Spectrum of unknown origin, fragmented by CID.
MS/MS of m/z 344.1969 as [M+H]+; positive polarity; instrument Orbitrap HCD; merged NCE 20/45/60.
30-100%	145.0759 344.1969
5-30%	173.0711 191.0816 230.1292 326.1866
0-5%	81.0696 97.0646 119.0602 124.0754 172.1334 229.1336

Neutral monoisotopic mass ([M+H]+): 344.1969 - 1.0073 = 343.1896 Da
Entry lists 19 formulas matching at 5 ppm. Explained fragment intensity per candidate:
C19H25N3O3 +0.1 ppm, 100%
C13H26N7O2P +3.1 ppm, 79%
C12H22FN9O2 +4.6 ppm, 83%
Fragment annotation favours C19H25N3O3, with a +0.1 ppm error and RDBE of 9.
Here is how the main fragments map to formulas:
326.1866 C19H24N3O2+, loss of water (H2O)
230.1292 C13H16N3O+, loss of C6H10O2
229.1336 C14H17N2O+, loss of C5H9NO2
173.0711 C10H9N2O+, loss of C9H17NO2
145.0759 C9H9N2+, loss of C10H17NO3
124.0754 C7H10NO+, loss of C12H16N2O2
119.0602 C7H7N2+, loss of C12H19NO3
Identified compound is 1-{2-methyl-1,9-dioxa-4-azaspiro[5.5]undecan-4-yl}-2-{8-methylimidazo[1,2-a]pyridin-2-yl}ethan-1-one; C19H25N3O3; Cc1cccn2cc(CC(=O)N3CC(C)OC4(CCOCC4)C3)nc12
Note: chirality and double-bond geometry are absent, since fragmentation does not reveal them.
